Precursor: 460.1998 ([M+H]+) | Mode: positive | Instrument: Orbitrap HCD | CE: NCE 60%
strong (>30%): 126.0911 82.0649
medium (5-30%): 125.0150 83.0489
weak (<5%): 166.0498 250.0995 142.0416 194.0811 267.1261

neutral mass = 459.1925
precursor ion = C24H31ClN3O4+
fragments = 250.0995 C14H17ClNO+, 166.0498 C8H8NO3+, 126.0911 C7H12NO+, 125.0150 C7H6Cl+, 83.0489 C5H7O+, 82.0649 C5H8N+
diagnostic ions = 125.0150 = chlorobenzyl
formula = C24H30ClN3O4
rdbe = 11
groups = ester, amide, benzene ring, piperidine, aryl chloride
smiles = c1cccc(CNC(=O)CC2CCN(C(=O)c3[nH]c(C)c(C(=O)OCC)c3C)CC2)c1Cl
